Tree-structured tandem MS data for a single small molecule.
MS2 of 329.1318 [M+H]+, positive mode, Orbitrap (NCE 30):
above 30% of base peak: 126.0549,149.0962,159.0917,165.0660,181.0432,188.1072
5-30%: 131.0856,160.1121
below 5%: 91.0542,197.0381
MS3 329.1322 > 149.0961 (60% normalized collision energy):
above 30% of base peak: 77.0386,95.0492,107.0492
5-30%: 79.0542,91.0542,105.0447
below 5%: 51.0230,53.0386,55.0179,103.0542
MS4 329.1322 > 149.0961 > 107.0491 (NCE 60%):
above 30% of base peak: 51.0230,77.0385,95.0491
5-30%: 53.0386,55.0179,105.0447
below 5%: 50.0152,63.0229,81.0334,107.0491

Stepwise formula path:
C18H21N2O2S+ -(C8H8N2OS)-> C10H13O+ -(C3H6)-> C7H7O+
Formula	C18H20N2O2S
Class	Benzenoids / Tetralins
Smiles	COc1cccc(N(C)C(=S)Oc2ccc3c(c2)CCCC3)n1
Name	Liranaftate
